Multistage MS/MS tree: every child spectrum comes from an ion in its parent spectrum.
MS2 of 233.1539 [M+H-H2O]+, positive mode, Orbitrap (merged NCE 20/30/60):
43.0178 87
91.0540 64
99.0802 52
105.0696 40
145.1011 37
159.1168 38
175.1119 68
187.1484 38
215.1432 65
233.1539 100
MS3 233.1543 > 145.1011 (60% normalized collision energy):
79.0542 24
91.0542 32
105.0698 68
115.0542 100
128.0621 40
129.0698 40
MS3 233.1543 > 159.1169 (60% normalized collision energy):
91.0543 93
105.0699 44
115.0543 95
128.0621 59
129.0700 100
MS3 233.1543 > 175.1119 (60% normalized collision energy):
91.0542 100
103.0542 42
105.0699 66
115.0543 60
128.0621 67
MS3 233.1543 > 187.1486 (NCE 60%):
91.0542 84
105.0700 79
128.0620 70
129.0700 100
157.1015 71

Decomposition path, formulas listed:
C15H21O2+ -(C4H8O2)-> C11H13+
C15H21O2+ -(C3H6O2)-> C12H15+
C15H21O2+ -(C3H6O)-> C12H15O+
C15H21O2+ -(CH2O2)-> C14H19+
1. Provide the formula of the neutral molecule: C15H22O3
2. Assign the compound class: Prenol lipids / Sesquiterpenoids
3. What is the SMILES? CC1(O)CCC2(O)C(C)=CC(=O)C(=C(C)C)CC12
4. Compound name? Aerugidiol
